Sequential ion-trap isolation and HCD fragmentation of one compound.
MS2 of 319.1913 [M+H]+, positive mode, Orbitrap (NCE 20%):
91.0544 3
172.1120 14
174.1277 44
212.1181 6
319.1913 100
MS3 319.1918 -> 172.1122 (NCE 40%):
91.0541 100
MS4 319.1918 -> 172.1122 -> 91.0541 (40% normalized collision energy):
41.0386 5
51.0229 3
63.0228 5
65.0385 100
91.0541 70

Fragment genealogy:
C20H23N4+ -(C8H9N3)-> C12H14N+ -(C5H7N)-> C7H7+
Suggest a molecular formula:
C20H22N4
Suggested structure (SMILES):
c1ccc(CN2CCC(Nc3ncnc4ccccc34)CC2)cc1
Assigned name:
N-(1-benzylpiperidin-4-yl)quinazolin-4-amine
